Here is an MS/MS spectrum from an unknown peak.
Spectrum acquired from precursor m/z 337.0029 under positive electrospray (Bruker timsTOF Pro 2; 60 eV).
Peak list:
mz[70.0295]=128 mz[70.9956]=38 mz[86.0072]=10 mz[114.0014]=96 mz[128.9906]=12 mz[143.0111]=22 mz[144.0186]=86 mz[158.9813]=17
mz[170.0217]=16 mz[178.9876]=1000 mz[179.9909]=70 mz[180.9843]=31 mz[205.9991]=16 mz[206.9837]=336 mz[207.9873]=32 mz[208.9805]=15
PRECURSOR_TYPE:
[M+H]+
Deduce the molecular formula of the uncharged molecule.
C12H8ClF3N2O2S
Any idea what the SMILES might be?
O=C(NCc1csc(=O)[nH]1)c1ccc(C(F)(F)F)cc1Cl
